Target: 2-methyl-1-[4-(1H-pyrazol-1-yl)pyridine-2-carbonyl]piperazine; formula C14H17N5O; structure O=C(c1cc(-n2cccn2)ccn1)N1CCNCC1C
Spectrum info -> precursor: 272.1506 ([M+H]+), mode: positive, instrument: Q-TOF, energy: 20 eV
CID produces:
MAJOR, above 30% of base peak	215.0936 [C11H11N4O+] 229.1088 [C12H13N4O+] 272.1516 [C14H18N5O+]
MODERATE, 5-30%	144.0561 [C8H6N3+] 171.0666 [C9H7N4+] 172.0511 [C9H6N3O+] 254.1410 [C14H16N5+]
MINOR, below 5%	211.0986 [C12H11N4+]
